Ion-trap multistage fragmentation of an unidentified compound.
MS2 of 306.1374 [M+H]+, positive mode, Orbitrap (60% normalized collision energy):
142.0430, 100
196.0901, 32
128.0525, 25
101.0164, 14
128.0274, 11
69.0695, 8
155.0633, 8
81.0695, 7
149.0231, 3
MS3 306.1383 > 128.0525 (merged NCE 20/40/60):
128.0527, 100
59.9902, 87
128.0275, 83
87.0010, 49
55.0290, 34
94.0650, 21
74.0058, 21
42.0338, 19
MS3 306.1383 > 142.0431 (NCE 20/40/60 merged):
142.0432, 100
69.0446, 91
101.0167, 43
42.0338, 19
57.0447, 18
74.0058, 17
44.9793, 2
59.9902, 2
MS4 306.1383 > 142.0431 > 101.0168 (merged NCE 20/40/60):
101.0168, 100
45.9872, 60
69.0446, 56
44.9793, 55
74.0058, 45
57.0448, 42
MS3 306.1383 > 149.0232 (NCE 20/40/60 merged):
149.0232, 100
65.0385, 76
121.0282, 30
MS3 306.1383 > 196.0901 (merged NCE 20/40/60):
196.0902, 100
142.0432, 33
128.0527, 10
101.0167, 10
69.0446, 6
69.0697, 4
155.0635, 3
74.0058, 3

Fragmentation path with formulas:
C14H20N5OS+ -(C9H12N2O)-> C5H8N3S+ -(C2H3N)-> C3H5N2S+
C14H20N5OS+ -(C5H6N2O)-> C9H14N3S+
Formula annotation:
C14H19N5OS
Structure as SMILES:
Cc1cnc(OCC2CCCN(c3nc(C)ns3)C2)nc1
